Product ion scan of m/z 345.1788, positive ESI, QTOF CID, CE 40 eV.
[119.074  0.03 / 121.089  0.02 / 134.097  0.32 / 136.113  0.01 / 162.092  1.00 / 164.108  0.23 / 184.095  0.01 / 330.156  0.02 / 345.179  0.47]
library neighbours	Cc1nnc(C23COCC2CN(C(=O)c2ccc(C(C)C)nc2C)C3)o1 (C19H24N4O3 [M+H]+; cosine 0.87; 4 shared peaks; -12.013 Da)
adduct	[M+H]+
formula	C17H23F3N2O2
smiles	Cc1nc(C(C)C)ccc1C(=O)N1CCC(CO)(C(F)(F)F)CC1
name	{1-[2-methyl-6-(propan-2-yl)pyridine-3-carbonyl]-4-(trifluoromethyl)piperidin-4-yl}methanol
